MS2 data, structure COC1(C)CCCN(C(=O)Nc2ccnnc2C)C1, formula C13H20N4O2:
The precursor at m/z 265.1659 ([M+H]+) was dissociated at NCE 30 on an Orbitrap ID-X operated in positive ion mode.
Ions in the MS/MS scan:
#1 136.0505 999
#2 98.0962 976
#3 130.1226 620
#4 156.1020 486
#5 124.0756 82
#6 112.1119 59
#7 111.0554 45
#8 265.1673 44
#9 96.0809 37
